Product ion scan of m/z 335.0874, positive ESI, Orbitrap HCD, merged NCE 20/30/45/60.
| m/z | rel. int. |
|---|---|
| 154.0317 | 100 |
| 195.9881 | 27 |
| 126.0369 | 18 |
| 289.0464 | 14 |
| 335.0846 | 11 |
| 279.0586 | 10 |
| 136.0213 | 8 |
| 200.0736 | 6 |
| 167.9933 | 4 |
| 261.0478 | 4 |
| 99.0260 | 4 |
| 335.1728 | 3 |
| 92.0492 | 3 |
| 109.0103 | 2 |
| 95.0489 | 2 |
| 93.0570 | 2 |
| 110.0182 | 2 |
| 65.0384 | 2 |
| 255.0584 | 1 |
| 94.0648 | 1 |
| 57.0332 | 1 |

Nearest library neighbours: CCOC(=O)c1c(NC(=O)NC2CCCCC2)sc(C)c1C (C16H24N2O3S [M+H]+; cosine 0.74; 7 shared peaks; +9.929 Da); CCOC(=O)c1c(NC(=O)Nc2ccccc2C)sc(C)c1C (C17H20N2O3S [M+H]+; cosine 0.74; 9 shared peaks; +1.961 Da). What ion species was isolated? [M+H]+. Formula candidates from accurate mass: C14H20FO4PS (-0.8 ppm), C15H20ClFO3S (-1.3 ppm), C16H18N2O2S2 (-2.5 ppm), C14H12F2N6S (-3.3 ppm); 49 CHNOPSFCl formulas within 5 ppm. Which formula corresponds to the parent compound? C16H18N2O2S2. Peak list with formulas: 195.9881 C8H6NOS2+, 154.0317 C7H8NOS+, 126.0369 C6H8NS+. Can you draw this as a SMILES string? CCOC(=O)c1c(NC(=S)Nc2ccccc2)sc(C)c1C.
